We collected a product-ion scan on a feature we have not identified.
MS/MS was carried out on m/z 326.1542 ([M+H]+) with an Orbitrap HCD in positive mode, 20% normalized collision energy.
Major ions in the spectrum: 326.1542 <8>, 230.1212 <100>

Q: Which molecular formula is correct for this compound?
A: C15H23N3O3S
Q: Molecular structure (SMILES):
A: O=S1(=O)CCC(CN2CCC(COc3ncccn3)CC2)C1
